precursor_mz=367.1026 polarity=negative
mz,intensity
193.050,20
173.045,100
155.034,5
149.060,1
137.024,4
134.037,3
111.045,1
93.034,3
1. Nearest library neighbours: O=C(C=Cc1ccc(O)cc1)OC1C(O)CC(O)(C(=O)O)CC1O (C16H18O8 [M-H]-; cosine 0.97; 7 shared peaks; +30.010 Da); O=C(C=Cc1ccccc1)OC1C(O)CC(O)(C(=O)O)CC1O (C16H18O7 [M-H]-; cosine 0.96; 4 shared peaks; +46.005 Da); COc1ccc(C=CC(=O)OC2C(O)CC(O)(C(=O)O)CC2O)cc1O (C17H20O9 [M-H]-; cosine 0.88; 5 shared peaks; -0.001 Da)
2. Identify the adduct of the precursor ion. [M-H]-
3. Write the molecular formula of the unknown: C17H20O9
4. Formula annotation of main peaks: 193.050 C10H9O4-, 173.045 C7H9O5-, 155.034 C7H7O4-, 137.024 C7H5O3-
5. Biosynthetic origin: Shikimates and Phenylpropanoids > Phenylpropanoids (C6-C3) > Cinnamic acids and derivatives
6. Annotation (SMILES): COc1cc(C=CC(=O)OC2C(O)CC(O)(C(=O)O)CC2O)ccc1O
7. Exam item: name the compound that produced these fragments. 4-Feruloylquinic acid
8. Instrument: Orbitrap ID-X
9. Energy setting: NCE 30%
